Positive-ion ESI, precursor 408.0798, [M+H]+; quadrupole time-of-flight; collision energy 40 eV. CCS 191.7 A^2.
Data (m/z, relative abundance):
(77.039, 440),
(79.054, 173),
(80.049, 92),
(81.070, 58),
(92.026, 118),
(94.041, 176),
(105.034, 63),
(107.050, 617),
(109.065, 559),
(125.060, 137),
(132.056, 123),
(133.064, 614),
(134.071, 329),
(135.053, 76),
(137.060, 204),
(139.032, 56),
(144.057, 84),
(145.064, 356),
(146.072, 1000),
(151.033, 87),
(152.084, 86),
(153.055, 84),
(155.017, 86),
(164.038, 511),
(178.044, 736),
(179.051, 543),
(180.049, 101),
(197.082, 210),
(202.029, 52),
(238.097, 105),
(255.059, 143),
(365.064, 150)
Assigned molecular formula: C16H17N5O4S2
Identify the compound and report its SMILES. COc1ccc(OC)c(S(=O)(=O)Nc2cccc(-n3nnnc3SC)c2)c1
What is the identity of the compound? 2,5-dimethoxy-N-{3-[5-(methylsulfanyl)-1H-1,2,3,4-tetrazol-1-yl]phenyl}benzene-1-sulfonamide
